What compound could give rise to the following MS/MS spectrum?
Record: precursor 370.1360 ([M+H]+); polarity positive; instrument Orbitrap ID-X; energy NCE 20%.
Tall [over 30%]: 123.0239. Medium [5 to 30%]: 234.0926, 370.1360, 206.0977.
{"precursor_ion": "C20H18F2N3O2+", "formula": "C20H17F2N3O2", "groups": "amide, benzene ring, piperidine, aryl fluoride", "name": "(R)-ADX-47273", "smiles": "O=C(c1ccc(F)cc1)N1CCCC(c2nc(-c3ccc(F)cc3)no2)C1"}
